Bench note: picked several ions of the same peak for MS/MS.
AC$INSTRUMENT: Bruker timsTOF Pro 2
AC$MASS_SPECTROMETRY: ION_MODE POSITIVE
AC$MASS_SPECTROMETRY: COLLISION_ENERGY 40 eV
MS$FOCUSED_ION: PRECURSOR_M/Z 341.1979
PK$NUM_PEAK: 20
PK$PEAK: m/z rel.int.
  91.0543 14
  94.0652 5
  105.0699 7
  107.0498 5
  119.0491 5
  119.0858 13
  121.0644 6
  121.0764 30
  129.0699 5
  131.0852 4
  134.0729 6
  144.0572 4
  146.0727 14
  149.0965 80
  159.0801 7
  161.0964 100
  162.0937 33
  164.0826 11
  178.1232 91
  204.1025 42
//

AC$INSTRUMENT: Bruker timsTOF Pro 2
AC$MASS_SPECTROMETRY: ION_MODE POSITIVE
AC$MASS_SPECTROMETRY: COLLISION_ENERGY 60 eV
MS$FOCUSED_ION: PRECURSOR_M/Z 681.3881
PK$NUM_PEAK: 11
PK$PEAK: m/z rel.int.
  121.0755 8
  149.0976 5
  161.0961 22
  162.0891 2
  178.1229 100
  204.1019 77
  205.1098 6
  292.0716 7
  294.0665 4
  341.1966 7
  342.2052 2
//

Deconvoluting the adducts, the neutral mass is 340.1906 from 341.1979 as [M+H]+; 340.1904 from 681.3881 as [2M+H]+.
{"formula": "C19H24N4O2", "fragments": "from the [M+H]+ precursor, 204.1025 C12H14NO2+; 178.1232 C11H16NO+; 161.0964 C11H13O+; 149.0965 C10H13O+; 121.0764 C7H9N2+", "smiles": "COc1cccc2c1CCN(C(=O)NC1CCc3[nH]ncc3C1)CC2", "name": "6-methoxy-N-(4,5,6,7-tetrahydro-1H-indazol-5-yl)-2,3,4,5-tetrahydro-1H-3-benzazepine-3-carboxamide"}
